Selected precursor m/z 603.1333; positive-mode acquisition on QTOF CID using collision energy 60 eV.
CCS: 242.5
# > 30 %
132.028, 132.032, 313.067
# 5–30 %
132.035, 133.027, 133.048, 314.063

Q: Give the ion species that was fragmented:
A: [2M+Na]+
Q: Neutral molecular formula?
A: C14H14N2O3S
Q: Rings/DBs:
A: 9
Q: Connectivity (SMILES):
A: O=S(=O)(Nc1cccnc1O)c1ccc2c(c1)CCC2
